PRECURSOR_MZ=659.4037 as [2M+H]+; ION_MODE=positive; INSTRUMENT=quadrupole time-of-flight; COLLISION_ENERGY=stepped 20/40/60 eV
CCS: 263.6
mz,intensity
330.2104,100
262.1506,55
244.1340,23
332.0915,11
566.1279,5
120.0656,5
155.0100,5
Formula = C20H27NO3
Precursor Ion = C40H55N2O6+
Fragments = 244.1340 C15H18NO2+
Rdbe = 8
Smiles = O=C(O)c1ccc2c(c1)C(CNC1CCOC3(CCC3)C1)CCC2
